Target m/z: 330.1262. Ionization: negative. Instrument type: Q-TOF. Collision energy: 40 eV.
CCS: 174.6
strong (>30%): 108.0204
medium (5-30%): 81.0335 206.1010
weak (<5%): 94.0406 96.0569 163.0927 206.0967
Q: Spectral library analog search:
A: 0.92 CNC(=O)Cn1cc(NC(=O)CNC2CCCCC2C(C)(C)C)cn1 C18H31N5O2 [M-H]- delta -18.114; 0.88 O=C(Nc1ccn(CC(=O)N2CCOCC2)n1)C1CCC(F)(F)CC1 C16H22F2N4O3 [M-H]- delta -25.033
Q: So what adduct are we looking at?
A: [M-H]-
Q: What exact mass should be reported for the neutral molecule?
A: 331.1332
Q: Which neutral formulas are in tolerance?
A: C17H18FN3O3 (+0.8 ppm), C13H27Cl2NO4 (+5.3 ppm), C14H22FN3O3S (-9.4 ppm); 54 CHNOPSFCl formulas within 10 ppm
Q: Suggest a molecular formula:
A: C17H18FN3O3
Q: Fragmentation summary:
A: 163.0927 C11H12F-; 108.0204 C4H2N3O-; 94.0406 C4H4N3-
Q: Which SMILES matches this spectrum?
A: CC1(C)CC1(C(=O)Nc1ccn(CC(=O)O)n1)c1ccc(F)cc1
Q: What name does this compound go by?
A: 2-{3-[1-(4-fluorophenyl)-2,2-dimethylcyclopropaneamido]-1H-pyrazol-1-yl}acetic acid
